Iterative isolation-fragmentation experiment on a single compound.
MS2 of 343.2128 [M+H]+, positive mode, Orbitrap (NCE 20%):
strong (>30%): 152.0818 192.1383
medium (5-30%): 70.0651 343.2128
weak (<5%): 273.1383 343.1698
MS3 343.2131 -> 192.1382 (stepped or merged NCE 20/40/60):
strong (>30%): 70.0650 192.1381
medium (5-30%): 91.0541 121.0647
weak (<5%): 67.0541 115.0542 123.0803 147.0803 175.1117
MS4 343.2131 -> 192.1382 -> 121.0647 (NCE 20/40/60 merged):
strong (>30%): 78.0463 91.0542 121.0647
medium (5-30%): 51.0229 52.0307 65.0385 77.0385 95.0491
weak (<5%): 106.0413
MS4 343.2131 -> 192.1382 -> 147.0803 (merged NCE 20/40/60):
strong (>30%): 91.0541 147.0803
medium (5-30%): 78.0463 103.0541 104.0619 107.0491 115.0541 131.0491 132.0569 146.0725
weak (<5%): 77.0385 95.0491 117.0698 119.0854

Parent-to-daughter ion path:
C19H27N4O2+ -(C7H9N3O)-> C12H18NO+ -(C4H9N)-> C8H9O+
C19H27N4O2+ -(C7H9N3O)-> C12H18NO+ -(C2H7N)-> C10H11O+
Q: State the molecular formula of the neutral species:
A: C19H26N4O2
Q: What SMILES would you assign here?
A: CCc1cc(NC(=O)N2CCCC2Cc2cccc(OC)c2)n(C)n1
